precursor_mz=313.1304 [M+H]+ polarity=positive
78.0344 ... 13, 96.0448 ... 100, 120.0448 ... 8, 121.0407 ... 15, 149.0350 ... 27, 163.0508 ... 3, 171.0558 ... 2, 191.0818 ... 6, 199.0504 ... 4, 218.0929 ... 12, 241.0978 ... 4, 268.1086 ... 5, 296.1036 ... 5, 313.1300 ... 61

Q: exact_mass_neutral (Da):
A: 312.1222
Q: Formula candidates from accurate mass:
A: C9H22ClN6O2P (+0.3 ppm), C16H16N4O3 (+2.8 ppm), C10H17N8O2P (+6.1 ppm); 41 CHNOPSFCl formulas within 10 ppm
Q: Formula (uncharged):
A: C16H16N4O3
Q: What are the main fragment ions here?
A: 218.0929 C11H12N3O2+; 149.0350 C7H5N2O2+; 121.0407 C6H5N2O+; 96.0448 C5H6NO+; 78.0344 C5H4N+
Q: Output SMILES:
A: NC(=O)c1ccc(C(=O)N2CCC(Oc3cccnc3)C2)cn1
Q: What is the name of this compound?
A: 5-[3-(pyridin-3-yloxy)pyrrolidine-1-carbonyl]pyridine-2-carboxamide
Q: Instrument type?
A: Bruker timsTOF Pro 2
Q: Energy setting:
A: stepped 20/40/60 eV
Q: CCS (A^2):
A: 165.3
